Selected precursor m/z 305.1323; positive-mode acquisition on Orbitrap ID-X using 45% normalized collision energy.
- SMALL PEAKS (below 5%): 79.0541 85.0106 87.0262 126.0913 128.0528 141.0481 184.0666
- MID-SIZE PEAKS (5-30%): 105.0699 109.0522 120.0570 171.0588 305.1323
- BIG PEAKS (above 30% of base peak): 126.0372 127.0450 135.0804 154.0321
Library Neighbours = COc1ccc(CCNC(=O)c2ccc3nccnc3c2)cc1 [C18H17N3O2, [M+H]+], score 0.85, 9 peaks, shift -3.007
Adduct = [M+H]+
Candidate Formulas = C11H23F2O5P (-0.3 ppm), C14H14F2N6 (+0.7 ppm), C11H23F3N2S2 (-1.5 ppm), C16H20N2O2S (+1.6 ppm); 21 CHNOPSFCl formulas within 5 ppm
Formula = C16H20N2O2S
Fragments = 184.0666 C8H12N2OS+; 171.0588 C7H11N2OS+; 154.0321 C7H8NOS+; 135.0804 C9H11O+; 127.0450 C6H9NS+; 126.0372 C6H8NS+; 120.0570 C8H8O+; 105.0699 C8H9+
Smiles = COc1ccc(CCNC(=O)Cc2sc(C)nc2C)cc1
